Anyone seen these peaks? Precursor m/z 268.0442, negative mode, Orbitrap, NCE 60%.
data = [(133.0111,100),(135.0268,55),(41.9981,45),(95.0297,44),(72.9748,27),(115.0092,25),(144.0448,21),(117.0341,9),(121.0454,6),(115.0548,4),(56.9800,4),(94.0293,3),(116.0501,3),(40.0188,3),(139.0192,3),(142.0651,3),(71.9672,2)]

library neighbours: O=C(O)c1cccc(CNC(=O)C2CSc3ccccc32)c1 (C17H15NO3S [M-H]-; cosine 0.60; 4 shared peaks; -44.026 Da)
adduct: [M-H]-
candidate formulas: C8H11N7S2 (-1.0 ppm), C9H10F3NO5 (+1.4 ppm), C7H12F5NO2S (+2.2 ppm), C12H12FNO3S (-2.7 ppm), C10H6F3N5O (-3.6 ppm); 14 CHNOPSFCl formulas within 5 ppm
formula: C12H12FNO3S
diagnostic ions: 41.9981 = cyanate
rdbe: 7
groups: carboxylic acid, lactam, thioether, benzene ring, aryl fluoride
smiles: O=C1NC(C(=O)O)CSC1Cc1ccccc1F
